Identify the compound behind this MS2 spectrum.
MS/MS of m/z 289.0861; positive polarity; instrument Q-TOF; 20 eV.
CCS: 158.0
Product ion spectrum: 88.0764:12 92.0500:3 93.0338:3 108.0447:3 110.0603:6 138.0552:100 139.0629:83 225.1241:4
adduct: [M+H]+
formula: C11H16N2O5S
groups: phenol, methoxy, aniline nitrogen, sulfonamide, benzene ring, morpholine
smiles: COc1cccc(NS(=O)(=O)N2CCOCC2)c1O
